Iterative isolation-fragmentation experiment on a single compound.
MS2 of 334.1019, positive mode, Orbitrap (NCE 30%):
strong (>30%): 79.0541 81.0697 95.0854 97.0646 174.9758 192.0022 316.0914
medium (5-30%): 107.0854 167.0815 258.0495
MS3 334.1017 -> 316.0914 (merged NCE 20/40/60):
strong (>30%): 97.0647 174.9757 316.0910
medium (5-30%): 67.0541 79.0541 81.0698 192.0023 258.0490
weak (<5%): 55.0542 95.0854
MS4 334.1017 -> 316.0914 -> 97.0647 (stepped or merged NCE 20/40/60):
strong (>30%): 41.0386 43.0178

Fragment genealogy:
C15H19ClF2NO3+ -(H2O)-> C15H17ClF2NO2+ -(C9H8ClF2NO)-> C6H9O+
Q: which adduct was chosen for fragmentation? [M+H]+. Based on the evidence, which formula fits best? C15H18ClF2NO3. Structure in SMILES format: O=C(NC(CCO)C1CCOCC1)c1cc(F)c(F)cc1Cl.
